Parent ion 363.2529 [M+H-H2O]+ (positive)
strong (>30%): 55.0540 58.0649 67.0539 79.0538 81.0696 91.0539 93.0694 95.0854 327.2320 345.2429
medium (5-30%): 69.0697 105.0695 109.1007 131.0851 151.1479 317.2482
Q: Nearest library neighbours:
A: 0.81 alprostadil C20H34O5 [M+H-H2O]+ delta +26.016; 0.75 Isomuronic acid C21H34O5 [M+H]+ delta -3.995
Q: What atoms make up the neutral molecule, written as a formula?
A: C22H36O5
Q: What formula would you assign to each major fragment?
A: 91.0539 C7H7+, 81.0696 C6H9+, 67.0539 C5H7+
Q: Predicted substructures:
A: carboxylic acid, ketone, alcohol
Q: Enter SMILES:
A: CCCCC(C)CC(O)C=CC1C(O)CC(=O)C1CCCCC=CC(=O)O
Q: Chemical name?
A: Limaprost
Q: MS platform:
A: Orbitrap ID-X, MSn scans merged into one pseudo-MS2
Q: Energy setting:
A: merged NCE 15/20/40/60
